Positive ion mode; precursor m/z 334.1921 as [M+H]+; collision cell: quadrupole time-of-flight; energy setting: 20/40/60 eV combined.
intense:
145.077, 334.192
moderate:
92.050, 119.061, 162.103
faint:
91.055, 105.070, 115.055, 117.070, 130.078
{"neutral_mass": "333.1841", "formula": "C21H23N3O", "precursor_ion": "C21H24N3O+", "fragments": "162.103 C9H12N3+, 145.077 C9H9N2+, 119.061 C7H7N2+, 117.070 C9H9+", "groups": "amide; benzene ring; pyridine; imidazole", "smiles": "Cc1ccn2cc(CNC(=O)Cc3ccc4c(c3)CCCC4)nc2c1", "name": "N-({7-methylimidazo[1,2-a]pyridin-2-yl}methyl)-2-(5,6,7,8-tetrahydronaphthalen-2-yl)acetamide"}
